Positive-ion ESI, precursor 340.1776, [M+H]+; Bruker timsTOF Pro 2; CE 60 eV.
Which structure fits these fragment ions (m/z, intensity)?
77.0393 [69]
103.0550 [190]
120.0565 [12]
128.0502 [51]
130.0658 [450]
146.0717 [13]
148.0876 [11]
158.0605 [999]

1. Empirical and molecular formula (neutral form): C18H21N5O2
2. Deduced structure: Cn1cc(C(=O)NCC2CC(c3nnc[nH]3)CC2O)c2ccccc21
